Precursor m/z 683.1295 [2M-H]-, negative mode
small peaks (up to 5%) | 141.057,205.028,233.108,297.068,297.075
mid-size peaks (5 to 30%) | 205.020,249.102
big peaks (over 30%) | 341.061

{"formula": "C17H14N2O4S", "groups": "carboxylic acid; aniline nitrogen; sulfonamide; benzene ring; pyridine", "smiles": "Cc1cc(S(=O)(=O)Nc2cccc(C(=O)O)c2)c2ncccc2c1", "instrument": "Bruker timsTOF Pro 2", "collision_energy": "20/40/60 eV combined", "ccs": "241.8"}
